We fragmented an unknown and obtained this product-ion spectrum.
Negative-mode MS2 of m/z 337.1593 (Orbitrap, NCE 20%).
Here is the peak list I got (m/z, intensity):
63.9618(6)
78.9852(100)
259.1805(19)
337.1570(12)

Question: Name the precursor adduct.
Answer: [M-H]-
Question: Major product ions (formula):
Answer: 259.1805 C16H23N2O-, 78.9852 CH3O2S-, 63.9618 O2S-
Question: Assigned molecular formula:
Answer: C17H26N2O3S
Question: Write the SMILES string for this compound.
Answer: CC(NC(=O)CN(C1CCCCC1)S(C)(=O)=O)c1ccccc1
